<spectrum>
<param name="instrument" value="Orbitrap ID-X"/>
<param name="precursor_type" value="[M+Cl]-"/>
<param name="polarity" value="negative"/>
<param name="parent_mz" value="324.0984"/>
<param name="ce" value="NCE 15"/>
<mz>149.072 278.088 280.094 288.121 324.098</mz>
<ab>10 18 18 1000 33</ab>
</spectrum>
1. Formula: C12H15N7O2
2. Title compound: 2-amino-N-({[3-(1-methyl-1H-1,2,3,4-tetrazol-5-yl)phenyl]carbamoyl}methyl)acetamide
3. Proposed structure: Cn1nnnc1-c1cccc(NC(=O)CNC(=O)CN)c1
